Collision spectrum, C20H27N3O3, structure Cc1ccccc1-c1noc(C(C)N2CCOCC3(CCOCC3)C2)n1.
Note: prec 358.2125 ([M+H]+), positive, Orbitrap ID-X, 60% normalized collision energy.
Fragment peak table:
198.1489,100.0 | 70.0648,59.5 | 86.0961,44.9 | 72.0804,37.9 | 100.0754,14.5 | 83.0488,12.4 | 81.0695,11.5 | 102.0910,10.8
